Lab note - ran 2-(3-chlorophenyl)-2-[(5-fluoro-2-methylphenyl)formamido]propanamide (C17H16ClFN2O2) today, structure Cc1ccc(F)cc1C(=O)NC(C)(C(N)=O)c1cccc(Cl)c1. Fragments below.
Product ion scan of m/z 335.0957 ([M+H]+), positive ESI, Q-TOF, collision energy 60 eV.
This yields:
intense [> 30 %]: 109.0449 [C7H6F+]
moderate [5–30 %]: 137.0399 [C8H6FO+]	83.0291
Ion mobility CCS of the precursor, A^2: 248.0
